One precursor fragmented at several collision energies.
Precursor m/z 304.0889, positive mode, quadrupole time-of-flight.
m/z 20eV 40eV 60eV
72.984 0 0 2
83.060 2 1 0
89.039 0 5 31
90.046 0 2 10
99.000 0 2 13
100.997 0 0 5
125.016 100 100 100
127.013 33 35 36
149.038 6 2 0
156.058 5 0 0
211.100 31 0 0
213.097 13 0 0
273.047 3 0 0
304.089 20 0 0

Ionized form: [M+H]+. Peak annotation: 125.016 C7H6Cl+; 90.046 C7H6+; 89.039 C7H5+. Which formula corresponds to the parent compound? C12H18ClN3O2S. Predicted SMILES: CN(Cc1ccc(Cl)cc1)S(=O)(=O)N1CCC(N)C1.
